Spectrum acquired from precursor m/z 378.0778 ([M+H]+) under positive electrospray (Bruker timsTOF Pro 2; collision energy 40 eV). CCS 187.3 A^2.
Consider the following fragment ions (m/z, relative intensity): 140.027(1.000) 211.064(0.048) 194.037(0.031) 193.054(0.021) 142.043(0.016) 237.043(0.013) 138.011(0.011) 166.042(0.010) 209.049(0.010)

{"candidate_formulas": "C18H17Cl2N3O2 (+2.0 ppm), C11H13F2N7O4S (-3.3 ppm), C22H13F2NOS (+5.1 ppm), C10H20FN3O7S2 (-5.7 ppm); 148 CHNOPSFCl formulas within 10 ppm", "formula": "C18H17Cl2N3O2", "fragments": "211.064 C10H12ClN2O+; 194.037 C10H9ClNO+; 140.027 C7H7ClN+", "smiles": "Cc1ccc(Cl)cc1NC(=O)NC1CCN(c2ccccc2Cl)C1=O"}
